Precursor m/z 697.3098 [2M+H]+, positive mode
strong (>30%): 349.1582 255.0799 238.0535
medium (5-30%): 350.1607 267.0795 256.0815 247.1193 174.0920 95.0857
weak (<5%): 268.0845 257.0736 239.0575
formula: C18H24N2O3S
smiles: C1=CCC(CNS(=O)(=O)c2ccc3c(c2)N(C(C)=O)CCC3)CC1
instrument: Bruker timsTOF Pro 2
collision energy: 40 eV
ccs: 263.5
